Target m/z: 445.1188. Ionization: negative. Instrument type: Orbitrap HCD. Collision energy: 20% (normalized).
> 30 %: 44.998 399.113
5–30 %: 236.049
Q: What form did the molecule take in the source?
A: [M+HCOO]-
Q: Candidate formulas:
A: C19H20N4O4S (+0.2 ppm), C22H17ClN6 (+0.7 ppm), C12H17F5N8S (-2.8 ppm); 90 CHNOPSFCl formulas within 5 ppm
Q: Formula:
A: C19H20N4O4S
Q: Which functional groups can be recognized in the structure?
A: amide; lactam; methoxy; thioether; benzene ring
Q: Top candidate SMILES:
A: C1(=O)CSc2cnn(CC(=O)NCc3cccc(OC)c3)c(=O)c2N1C1CC1
